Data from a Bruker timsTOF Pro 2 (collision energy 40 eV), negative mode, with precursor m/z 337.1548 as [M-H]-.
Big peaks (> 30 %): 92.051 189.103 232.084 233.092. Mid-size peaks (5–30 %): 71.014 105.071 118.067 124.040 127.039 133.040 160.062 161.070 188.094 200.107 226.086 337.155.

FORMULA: C20H22N2O3
PRECURSOR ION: C20H21N2O3-
FRAGMENTS: 233.092 C12H13N2O3-; 189.103 C11H13N2O-; 92.051 C6H6N-
SMILES: C(=O)(O)C1CC(C(=O)N(Cc2ccccn2)Cc2ccccc2C)C1
